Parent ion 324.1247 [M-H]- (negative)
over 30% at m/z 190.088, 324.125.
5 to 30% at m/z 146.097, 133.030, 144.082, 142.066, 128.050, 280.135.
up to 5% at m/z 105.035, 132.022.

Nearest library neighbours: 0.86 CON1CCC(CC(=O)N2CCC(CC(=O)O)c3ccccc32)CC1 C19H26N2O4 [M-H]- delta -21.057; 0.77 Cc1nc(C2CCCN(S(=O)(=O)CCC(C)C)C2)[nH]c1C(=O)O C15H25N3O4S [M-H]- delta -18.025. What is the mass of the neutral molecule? 325.1314. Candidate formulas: C19H19NO4 (+1.7 ppm), C7H19F4N7OS (+3.6 ppm), C17H24FNS2 (-4.4 ppm), C12H16FN7O3 (+6.5 ppm); 44 CHNOPSFCl formulas within 10 ppm. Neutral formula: C19H19NO4. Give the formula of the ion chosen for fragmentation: C19H18NO4-. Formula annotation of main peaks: 190.088 C11H12NO2-; 146.097 C10H12N-; 133.030 C8H5O2-. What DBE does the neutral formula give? 11. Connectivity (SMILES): O=C(O)CC1CCN(C(=O)Cc2ccc(O)cc2)c2ccccc21. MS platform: Bruker timsTOF Pro 2. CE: stepped 20/40/60 eV. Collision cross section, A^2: 169.7.
